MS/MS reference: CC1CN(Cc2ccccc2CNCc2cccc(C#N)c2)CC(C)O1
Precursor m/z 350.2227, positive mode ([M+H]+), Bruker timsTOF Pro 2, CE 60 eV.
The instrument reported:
77.0396:10.8 <C6H5+>
79.0552:11.0 <C6H7+>
89.0395:12.9 <C7H5+>
91.0550:4.1 <C7H7+>
103.0551:12.5 <C8H7+>
105.0706:100.0 <C8H9+>
116.0502:49.9 <C8H6N+>
118.0661:25.2 <C8H8N+>
130.0662:2.6 <C9H8N+>
178.0788:3.1 <C14H10+>
179.0857:3.3 <C14H11+>
190.0654:3.7
191.0737:2.9
206.0970:2.7 <C15H12N+>
Collision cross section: 183.4
